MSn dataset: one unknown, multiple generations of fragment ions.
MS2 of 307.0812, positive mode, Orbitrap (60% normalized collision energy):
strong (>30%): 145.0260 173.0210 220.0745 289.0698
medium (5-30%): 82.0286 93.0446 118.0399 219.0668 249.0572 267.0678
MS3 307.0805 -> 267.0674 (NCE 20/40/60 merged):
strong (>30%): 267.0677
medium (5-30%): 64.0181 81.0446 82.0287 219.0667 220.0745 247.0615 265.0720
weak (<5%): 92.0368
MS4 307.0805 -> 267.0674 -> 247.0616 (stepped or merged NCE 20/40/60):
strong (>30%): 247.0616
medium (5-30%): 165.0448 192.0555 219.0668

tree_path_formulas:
C14H10F3N4O+ -(F2H2)-> C14H8FN4O+ -(FH)-> C14H7N4O+
Q: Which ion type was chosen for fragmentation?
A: [M+H]+
Q: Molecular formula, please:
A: C14H9F3N4O
Q: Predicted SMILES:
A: O=C(Nc1cccn2ncnc12)c1ccccc1C(F)(F)F
Q: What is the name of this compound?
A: N-{[1,2,4]TRIAZOLO[1,5-A]PYRIDIN-8-YL}-2-(TRIFLUOROMETHYL)BENZAMIDE
